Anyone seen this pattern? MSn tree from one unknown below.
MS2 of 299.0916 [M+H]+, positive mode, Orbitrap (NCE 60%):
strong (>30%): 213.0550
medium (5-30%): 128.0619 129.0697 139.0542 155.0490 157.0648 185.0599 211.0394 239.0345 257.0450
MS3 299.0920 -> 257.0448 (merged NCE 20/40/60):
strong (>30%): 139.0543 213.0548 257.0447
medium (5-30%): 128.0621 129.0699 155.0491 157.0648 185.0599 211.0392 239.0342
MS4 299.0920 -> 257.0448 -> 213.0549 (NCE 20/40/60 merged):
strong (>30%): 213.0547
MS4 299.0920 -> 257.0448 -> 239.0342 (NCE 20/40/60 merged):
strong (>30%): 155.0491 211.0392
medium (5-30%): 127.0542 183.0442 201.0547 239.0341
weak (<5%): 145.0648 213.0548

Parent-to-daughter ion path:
C17H15O5+ -(C3H6)-> C14H9O5+ -(CO2)-> C13H9O3+
C17H15O5+ -(C3H6)-> C14H9O5+ -(H2O)-> C14H7O4+
Q: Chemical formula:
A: C17H14O5
Q: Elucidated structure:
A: CC(C)Oc1ccc2c(=O)c3cc(C(=O)O)ccc3oc2c1
